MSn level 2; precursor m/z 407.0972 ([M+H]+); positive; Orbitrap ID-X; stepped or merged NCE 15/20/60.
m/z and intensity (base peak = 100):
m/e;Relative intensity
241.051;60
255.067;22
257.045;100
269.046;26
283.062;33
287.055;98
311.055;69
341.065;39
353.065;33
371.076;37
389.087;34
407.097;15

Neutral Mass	406.0900
Precursor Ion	C19H19O10+
Fragments	311.055 C17H11O6+; 287.055 C15H11O6+; 283.062 C16H11O5+; 257.045 C14H9O5+; 241.051 C14H9O4+
Formula	C19H18O10
Rdbe	11
Class	Organoheterocyclic compounds / Benzopyrans
Np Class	Shikimates and Phenylpropanoids / Xanthones
Groups	phenol; alcohol; benzene ring
Smiles	O=c1c2cc(O)ccc2oc2cc(O)c(C3OC(CO)C(O)C(O)C3O)c(O)c12
Name	Neolancerin
